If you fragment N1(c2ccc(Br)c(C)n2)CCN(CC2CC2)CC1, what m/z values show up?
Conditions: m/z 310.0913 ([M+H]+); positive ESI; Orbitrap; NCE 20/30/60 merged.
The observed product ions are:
short: m/z 256.0445, 241.0337, 239.0181, 169.9599, 56.0492
medium: m/z 133.0757, 98.0963, 55.0540
tall: m/z 310.0917, 213.0023
